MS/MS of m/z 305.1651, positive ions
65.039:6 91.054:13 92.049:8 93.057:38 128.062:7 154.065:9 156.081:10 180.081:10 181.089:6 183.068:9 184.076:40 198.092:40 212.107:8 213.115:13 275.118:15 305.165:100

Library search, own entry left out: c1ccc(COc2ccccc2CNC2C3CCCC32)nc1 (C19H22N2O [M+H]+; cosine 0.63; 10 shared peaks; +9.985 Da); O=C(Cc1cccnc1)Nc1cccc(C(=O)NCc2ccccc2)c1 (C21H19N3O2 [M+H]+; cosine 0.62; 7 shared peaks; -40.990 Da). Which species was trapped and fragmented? [M+H]+. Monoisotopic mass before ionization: 304.1576. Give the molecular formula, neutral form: C20H20N2O. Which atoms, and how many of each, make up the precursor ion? C20H21N2O+. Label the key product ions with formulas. 275.118 C18H15N2O+, 213.115 C14H15NO+, 198.092 C13H12NO+, 184.076 C12H10NO+, 91.054 C7H7+. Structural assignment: c1ccncc1C=C1CC(CC)CC(=Cc2cccnc2)C1=O. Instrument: Orbitrap ID-X, MSn scans merged into one pseudo-MS2. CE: NCE 20/40/45/60 merged.
